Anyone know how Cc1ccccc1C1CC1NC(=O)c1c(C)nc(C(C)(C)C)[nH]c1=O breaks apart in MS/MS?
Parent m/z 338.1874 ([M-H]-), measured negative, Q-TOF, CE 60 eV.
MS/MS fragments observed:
	79.0305:21
	82.0647:3
	109.0420:23
	122.0487:52
	123.0564:50
	136.1003:23
	149.0721:37
	165.1038:100
	190.0981:25
	191.0811:7
Ion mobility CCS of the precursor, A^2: 195.0
